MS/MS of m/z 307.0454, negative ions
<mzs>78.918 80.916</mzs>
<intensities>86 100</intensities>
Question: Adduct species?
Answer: [M-H]-
Question: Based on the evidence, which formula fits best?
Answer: C14H17BrN2O
Question: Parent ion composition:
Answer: C14H16BrN2O-
Question: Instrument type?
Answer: Orbitrap ID-X
Question: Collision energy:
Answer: NCE 60%
